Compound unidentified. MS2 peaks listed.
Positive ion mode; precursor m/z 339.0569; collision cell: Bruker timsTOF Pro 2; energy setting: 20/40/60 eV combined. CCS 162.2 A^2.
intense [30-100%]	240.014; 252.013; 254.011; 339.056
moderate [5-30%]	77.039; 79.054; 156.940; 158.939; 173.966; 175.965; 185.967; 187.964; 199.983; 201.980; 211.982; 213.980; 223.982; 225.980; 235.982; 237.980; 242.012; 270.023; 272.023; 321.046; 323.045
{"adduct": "[M+H]+", "formula": "C12H15BrN6O", "smiles": "OC1(Cn2ccnn2)CCCN(c2ncc(Br)cn2)C1"}
